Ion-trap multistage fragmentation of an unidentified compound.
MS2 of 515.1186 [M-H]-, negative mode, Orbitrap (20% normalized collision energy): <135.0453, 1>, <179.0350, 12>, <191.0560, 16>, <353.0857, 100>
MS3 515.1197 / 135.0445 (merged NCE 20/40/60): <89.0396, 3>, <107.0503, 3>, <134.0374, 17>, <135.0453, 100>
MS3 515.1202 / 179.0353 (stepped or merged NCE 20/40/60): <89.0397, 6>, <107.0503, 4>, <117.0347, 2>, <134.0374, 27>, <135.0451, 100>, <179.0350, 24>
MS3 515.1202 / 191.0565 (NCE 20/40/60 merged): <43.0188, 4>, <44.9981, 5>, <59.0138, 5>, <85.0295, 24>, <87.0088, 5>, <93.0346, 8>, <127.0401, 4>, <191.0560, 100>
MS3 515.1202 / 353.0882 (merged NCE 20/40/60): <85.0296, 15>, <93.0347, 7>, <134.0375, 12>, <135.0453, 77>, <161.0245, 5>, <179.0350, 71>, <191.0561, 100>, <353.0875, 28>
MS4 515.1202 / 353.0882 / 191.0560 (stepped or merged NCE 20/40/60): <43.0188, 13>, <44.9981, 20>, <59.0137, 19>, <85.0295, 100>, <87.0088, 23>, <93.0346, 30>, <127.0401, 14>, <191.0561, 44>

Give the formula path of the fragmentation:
C25H23O12-, minus C17H16O10 gives C8H7O2-
C25H23O12-, minus C16H16O8 gives C9H7O4-
C25H23O12-, minus C18H12O6 gives C7H11O6-
C25H23O12-, minus C9H6O3 gives C16H17O9-, minus C9H6O3 gives C7H11O6-
- Predicted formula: C25H24O12
- What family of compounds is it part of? Organooxygen compounds / Alcohols and polyols
- Biosynthetic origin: Shikimates and Phenylpropanoids; Phenylpropanoids (C6-C3); Cinnamic acids and derivatives
- Output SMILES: O=C(C=Cc1ccc(O)c(O)c1)OC1CC(O)(C(=O)O)CC(OC(=O)C=Cc2ccc(O)c(O)c2)C1O
- Assigned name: Dicaffeoylquinic acid
- Most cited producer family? Asteraceae
